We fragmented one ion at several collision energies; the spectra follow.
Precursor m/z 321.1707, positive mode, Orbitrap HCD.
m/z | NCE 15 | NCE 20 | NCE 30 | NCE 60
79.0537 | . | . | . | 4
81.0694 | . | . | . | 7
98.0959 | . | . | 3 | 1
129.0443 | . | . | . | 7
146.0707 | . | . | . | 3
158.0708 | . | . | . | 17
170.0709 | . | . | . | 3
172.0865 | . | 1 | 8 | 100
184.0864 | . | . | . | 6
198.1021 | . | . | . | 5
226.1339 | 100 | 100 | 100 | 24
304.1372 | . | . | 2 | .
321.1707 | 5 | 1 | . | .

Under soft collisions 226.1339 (C14H16N3+) leads; under hard collisions 172.0865 (C10H10N3+) leads.
{"adduct": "[M+H]+", "formula": "C19H20N4O", "smiles": "O(CC1CCCN(c2ncnc3ccccc23)C1)c1ccncc1"}
